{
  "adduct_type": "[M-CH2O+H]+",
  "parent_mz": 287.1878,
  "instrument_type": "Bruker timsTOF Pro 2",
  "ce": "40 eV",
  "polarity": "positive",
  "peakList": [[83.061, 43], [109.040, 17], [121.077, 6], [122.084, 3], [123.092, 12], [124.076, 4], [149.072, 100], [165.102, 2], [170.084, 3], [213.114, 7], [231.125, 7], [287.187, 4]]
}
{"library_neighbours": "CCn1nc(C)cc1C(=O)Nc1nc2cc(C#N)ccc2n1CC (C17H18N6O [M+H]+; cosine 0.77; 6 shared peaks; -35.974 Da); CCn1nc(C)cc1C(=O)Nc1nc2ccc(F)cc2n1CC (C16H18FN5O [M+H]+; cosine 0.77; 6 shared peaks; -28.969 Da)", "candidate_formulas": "C15H29N2O3P (-1.6 ppm), C17H24N4O2 (+3.7 ppm), C14H28N4O2S (-7.0 ppm); 19 CHNOPSFCl formulas within 10 ppm", "formula": "C17H24N4O2", "fragments": "231.125 C12H15N4O+, 213.114 C12H13N4+, 149.072 C8H9N2O+, 124.076 C7H10NO+, 123.092 C7H11N2+, 121.077 C7H9N2+, 109.040 C5H5N2O+, 83.061 C4H7N2+", "rdbe": "8", "smiles": "C1CCCN1C(CNC(=O)c1nn(C)cc1C)c1ccc(C)o1"}
